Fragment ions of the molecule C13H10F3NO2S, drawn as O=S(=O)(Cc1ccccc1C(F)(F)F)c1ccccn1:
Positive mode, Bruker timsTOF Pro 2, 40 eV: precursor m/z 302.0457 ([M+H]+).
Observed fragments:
**big peaks** 159.0422 [C8H6F3+]
**mid-size peaks** 78.0346,109.0454 [C7H6F+]
**small peaks** 126.0013 [C5H4NOS+],137.0403
Collision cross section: 153.9
